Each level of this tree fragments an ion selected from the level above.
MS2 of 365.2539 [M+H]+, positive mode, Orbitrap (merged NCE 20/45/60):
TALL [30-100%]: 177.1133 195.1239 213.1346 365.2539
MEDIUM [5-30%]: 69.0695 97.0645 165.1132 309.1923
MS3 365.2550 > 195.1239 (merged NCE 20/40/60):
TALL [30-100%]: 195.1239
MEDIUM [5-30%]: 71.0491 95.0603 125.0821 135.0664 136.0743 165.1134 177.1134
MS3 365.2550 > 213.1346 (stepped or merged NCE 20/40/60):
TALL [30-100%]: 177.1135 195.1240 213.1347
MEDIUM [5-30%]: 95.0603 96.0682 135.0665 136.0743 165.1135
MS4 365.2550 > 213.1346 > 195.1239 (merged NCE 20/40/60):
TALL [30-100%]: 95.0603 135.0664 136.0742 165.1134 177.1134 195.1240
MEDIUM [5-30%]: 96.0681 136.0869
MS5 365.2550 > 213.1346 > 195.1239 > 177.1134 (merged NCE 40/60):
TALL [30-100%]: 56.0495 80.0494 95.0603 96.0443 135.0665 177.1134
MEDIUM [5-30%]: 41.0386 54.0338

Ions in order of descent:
C19H33N4O3+ -(C10H18O2)-> C9H15N4O+
Suggest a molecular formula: C19H32N4O3
Structure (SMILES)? CC(C)Cn1c(C2CCCO2)nnc1N1CC(C)OC2(CCOCC2)C1
